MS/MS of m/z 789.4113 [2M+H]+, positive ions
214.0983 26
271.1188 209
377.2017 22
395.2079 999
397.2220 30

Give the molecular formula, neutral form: C22H26N4O3. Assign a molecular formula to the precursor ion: C44H53N8O6+. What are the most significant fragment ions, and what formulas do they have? 395.2079 C22H27N4O3+, 271.1188 C14H15N4O2+. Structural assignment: O=C(CCC1CCCC1)NCC(=O)Nc1ccc(NC(=O)c2ccccc2)nc1. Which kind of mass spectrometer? Bruker timsTOF Pro 2. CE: stepped 20/40/60 eV. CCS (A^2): 288.9.
